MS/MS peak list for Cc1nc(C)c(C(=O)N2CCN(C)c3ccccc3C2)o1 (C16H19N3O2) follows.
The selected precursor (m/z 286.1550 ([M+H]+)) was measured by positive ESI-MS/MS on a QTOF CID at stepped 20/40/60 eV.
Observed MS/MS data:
68.050,16 "C4H6N+"
96.045,34 "C5H6NO+"
105.070,8 "C8H9+"
118.065,7 "C8H8N+"
124.040,19 "C6H6NO2+"
130.066,21 "C9H8N+"
131.074,45 "C9H9N+"
146.097,100 "C10H12N+"
162.116,9 "C10H14N2+"
167.082,50 "C8H11N2O2+"
189.103,7 "C11H13N2O+"
286.156,50 "C16H20N3O2+"
CCS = 170.6
